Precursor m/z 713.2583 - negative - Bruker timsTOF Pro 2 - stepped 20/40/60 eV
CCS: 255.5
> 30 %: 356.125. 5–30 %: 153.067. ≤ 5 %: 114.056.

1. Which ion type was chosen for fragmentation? [2M-H]-
2. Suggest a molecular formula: C18H19N3O5
3. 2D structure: O=C(O)C1CCN(C(=O)Cn2c(=O)ccn(Cc3ccccc3)c2=O)C1
4. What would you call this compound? 1-[2-(3-benzyl-2,6-dioxo-1,2,3,6-tetrahydropyrimidin-1-yl)acetyl]pyrrolidine-3-carboxylic acid
